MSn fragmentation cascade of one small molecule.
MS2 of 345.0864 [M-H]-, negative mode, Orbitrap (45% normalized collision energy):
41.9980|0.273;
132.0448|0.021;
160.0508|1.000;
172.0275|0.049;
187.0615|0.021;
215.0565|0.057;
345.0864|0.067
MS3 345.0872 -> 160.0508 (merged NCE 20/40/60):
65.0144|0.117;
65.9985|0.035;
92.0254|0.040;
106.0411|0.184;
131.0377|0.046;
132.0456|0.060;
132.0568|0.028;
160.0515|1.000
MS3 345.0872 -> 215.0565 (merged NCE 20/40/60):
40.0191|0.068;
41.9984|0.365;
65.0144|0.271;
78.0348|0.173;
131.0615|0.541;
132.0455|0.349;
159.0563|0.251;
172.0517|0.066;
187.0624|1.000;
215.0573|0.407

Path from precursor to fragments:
C15H14ClN6O2- -(C7H8ClN3O)-> C8H6N3O-
C15H14ClN6O2- -(C5H7ClN2)-> C10H7N4O2-
FORMULA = C15H15ClN6O2
SMILES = CCn1cc(Cl)c(C(=O)N2CCc3nc4cc[nH]n4c(=O)c3C2)n1
